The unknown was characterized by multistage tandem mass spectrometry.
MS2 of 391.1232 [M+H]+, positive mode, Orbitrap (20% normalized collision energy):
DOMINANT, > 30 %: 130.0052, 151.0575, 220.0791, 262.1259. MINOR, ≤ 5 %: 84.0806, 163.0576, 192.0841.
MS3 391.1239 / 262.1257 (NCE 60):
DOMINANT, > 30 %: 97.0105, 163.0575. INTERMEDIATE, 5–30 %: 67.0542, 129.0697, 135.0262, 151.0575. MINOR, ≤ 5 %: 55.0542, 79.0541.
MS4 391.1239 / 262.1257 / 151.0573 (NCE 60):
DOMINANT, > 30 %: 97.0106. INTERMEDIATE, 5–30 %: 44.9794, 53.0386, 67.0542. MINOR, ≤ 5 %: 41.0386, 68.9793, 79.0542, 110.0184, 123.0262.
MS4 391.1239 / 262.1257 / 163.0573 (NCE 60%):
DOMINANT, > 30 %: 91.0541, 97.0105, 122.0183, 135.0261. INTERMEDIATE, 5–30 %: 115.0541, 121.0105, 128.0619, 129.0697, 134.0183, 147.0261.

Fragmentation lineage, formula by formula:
C20H24ClN2O2S+, minus C5H4ClNO gives C15H20NOS+, minus C6H9NO gives C9H11S+
C20H24ClN2O2S+, minus C5H4ClNO gives C15H20NOS+, minus C5H9NO gives C10H11S+
1. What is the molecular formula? C20H23ClN2O2S
2. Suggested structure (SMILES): O=C(N1CCC(Oc2ccncc2Cl)CC1)C1(c2cccs2)CCCC1
